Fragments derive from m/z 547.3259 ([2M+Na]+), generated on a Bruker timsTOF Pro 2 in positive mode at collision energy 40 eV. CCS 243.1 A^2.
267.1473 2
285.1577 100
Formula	C15H22N2O2
